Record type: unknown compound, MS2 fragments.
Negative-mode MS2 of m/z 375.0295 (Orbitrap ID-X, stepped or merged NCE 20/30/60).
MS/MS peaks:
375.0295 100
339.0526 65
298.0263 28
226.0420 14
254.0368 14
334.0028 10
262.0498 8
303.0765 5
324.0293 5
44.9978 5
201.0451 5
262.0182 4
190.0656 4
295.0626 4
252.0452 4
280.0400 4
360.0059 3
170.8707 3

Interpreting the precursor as [M-H]- gives M = 375.0295 + 1.0073, i.e. 376.0368 Da.
Considering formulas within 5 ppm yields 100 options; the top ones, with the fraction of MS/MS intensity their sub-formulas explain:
C12H15Cl2N6O2P -0.9 ppm, 94%
C9H18ClN4O6PS -1.4 ppm, 91%
C16H10ClFN4O4 -1.8 ppm, 96%
C18H14Cl2N2O3 -3.6 ppm, 96%
Result: C18H14Cl2N2O3 (-3.6 ppm, RDBE 12). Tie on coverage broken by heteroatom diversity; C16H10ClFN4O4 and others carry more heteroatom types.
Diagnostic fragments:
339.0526 C18H12ClN2O3-, loss of hydrogen chloride (ClH)
324.0293 C17H9ClN2O3-, loss of CH4Cl
303.0765 C18H11N2O3-, loss of Cl2H2
295.0626 C17H12ClN2O-, loss of CHClO2
44.9978 CHO2-, loss of C17H12Cl2N2O
Candidate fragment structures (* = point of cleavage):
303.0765 *c1cc(-c2c(C)noc2C)cc(*)c1Nc1ccccc1C(=O)O
Annotated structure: FB23 (C18H14Cl2N2O3), Cc1noc(C)c1-c1cc(Cl)c(Nc2ccccc2C(=O)O)c(Cl)c1
Compound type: Benzenoids > Benzene and substituted derivatives > Benzoic acids and derivatives
